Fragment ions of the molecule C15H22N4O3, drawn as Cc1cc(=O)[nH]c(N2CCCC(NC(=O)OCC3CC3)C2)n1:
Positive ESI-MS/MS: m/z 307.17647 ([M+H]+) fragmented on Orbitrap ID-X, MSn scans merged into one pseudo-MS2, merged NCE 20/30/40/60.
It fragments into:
192.11304:100 <C10H14N3O+>;235.11900:50 <C11H15N4O2+>;307.17676:41 <C15H23N4O3+>;55.05419:20 <C4H7+>;84.08069:20 <C5H10N+>;109.03956:18 <C5H5N2O+>;164.08179:15 <C8H10N3O+>;69.00823:12;246.16010:10;138.06612:9 <C6H8N3O+>;253.12951:9 <C11H17N4O3+>;209.13971:8 <C10H17N4O+>
